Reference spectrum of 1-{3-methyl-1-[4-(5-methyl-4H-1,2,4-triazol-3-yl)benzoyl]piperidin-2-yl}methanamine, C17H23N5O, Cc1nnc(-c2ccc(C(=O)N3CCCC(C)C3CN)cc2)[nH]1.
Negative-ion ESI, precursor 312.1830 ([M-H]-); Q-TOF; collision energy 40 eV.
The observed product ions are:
abundant (> 30 %) | 157.065 / 213.078 [C11H9N4O-] / 312.184 [C17H22N5O-]
less abundant (5–30 %) | 171.077 / 171.082 [C12H11O-]
low abundance (≤ 5 %) | 158.059 / 294.174 [C17H20N5-]
CCS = 192.0
